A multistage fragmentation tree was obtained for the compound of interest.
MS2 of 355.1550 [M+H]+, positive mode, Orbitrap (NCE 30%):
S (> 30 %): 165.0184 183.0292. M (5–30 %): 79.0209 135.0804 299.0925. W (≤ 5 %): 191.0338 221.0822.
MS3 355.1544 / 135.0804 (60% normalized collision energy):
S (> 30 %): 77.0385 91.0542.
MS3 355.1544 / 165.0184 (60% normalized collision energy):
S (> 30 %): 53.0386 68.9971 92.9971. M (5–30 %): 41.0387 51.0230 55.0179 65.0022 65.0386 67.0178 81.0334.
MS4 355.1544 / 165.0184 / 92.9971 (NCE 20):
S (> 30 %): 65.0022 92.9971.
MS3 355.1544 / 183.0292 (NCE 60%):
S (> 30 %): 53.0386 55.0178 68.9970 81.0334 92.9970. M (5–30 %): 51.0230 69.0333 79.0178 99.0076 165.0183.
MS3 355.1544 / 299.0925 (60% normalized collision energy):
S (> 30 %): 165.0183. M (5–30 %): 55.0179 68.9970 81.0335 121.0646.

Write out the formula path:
C21H23O5+, minus C12H12O4 gives C9H11O+
C21H23O5+, minus C13H18O gives C8H5O4+, minus C3H4O2 gives C5HO2+
C21H23O5+, minus C4H8 gives C17H15O5+
Formula	C21H22O5
Smiles	COc1ccc(C2CC(=O)c3c(cc(O)c(CC=C(C)C)c3O)O2)cc1
